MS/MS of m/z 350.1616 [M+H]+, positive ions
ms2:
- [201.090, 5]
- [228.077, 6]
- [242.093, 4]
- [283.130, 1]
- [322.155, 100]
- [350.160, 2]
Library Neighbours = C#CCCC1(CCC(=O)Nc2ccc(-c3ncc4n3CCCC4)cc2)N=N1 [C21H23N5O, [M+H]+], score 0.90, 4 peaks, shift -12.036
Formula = C19H19N5O2
Fragments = 322.155 C19H20N3O2+, 242.093 C13H12N3O2+, 228.077 C12H10N3O2+
Smiles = C#CCCC1(CCC(=O)Nc2ccc3nc4n(c(=O)c3c2)CCC4)N=N1
Instrument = Bruker timsTOF Pro 2
Collision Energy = 20 eV
Ccs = 190.8
